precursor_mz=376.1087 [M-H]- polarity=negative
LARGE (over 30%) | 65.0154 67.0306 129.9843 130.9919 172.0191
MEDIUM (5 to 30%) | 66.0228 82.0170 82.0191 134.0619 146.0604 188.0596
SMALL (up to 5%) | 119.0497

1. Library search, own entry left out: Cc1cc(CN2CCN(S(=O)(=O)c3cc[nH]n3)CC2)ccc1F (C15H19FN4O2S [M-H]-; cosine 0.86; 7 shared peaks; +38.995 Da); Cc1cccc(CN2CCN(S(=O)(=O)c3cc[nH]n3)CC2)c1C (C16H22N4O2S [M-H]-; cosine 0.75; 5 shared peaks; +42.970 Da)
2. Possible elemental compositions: C16H19N5O4S (+0.5 ppm), C17H15N9S (-3.0 ppm), C9H13F6N9O (+3.3 ppm), C14H24ClF3NO3P (+6.7 ppm); 118 CHNOPSFCl formulas within 10 ppm
3. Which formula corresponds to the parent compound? C16H19N5O4S
4. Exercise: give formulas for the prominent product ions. 130.9919 C3H3N2O2S-; 67.0306 C3H3N2-; 65.0154 C3HN2-
5. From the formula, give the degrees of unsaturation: 10
6. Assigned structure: N1(C(=O)c2cccc(C(=O)NC)c2)CCN(S(=O)(=O)c2cc[nH]n2)CC1
7. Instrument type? Bruker timsTOF Pro 2
8. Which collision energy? 60 eV
9. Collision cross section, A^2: 179.4
